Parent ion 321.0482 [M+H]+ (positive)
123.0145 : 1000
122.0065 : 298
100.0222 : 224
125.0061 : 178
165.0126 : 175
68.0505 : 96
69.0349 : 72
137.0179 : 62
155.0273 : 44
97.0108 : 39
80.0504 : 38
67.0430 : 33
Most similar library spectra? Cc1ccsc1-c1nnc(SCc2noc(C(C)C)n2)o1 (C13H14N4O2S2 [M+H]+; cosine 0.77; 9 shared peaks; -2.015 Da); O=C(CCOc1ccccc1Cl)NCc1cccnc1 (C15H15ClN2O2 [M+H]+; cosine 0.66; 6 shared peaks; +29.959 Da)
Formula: C13H12N4O2S2
What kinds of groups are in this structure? thioether; thiophene
Structure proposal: Cc1ccsc1-c1nnc(SCc2noc(C3CC3)n2)o1
State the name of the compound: 2-{[(5-cyclopropyl-1,2,4-oxadiazol-3-yl)methyl]sulfanyl}-5-(3-methylthiophen-2-yl)-1,3,4-oxadiazole
MS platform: Bruker timsTOF Pro 2
Energy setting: 40 eV
CCS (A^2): 173.0
